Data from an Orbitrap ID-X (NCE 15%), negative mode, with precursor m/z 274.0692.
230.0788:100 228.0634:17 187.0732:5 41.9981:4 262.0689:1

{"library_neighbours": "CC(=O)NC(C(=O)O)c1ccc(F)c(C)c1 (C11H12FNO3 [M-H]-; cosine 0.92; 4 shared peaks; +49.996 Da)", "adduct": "[M-H]-", "formula": "C12H12F3NO3", "fragments": "230.0788 C11H11F3NO-, 228.0634 C11H9F3NO-, 41.9981 CNO-", "neutral_losses": "CO2 (carbon dioxide) to 230.0788, CH2O2 (formic acid (or H2O + CO)) to 228.0634", "diagnostic_ions": "41.9981 = cyanate", "smiles": "CC(NC(C)=O)(C(=O)O)c1cccc(C(F)(F)F)c1"}
